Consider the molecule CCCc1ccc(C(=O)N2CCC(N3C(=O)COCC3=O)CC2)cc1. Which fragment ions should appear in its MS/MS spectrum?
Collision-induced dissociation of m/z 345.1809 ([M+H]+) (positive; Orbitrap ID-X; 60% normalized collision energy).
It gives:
strong (>30%): 147.0799 [C10H11O+]
medium (5-30%): 91.0538 [C7H7+] 137.0956
weak (<5%): 117.0694 [C9H9+]
